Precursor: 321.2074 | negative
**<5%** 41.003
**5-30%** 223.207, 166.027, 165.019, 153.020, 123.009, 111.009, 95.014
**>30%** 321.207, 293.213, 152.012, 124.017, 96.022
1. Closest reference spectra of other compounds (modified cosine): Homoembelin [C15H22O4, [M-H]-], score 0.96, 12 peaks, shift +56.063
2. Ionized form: [M-H]-
3. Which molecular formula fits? C19H30O4
4. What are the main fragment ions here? 152.012 C7H4O4-, 124.017 C6H4O3-, 96.022 C5H4O2-
5. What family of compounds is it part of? Organic oxygen compounds / Organooxygen compounds
6. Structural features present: ketone, long alkyl chain
7. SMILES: C1(O)=CC(=O)C(O)=C(CCCCCCCCCCCCC)C1=O
8. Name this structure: Rapanone
9. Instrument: Orbitrap ID-X
10. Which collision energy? NCE 60%
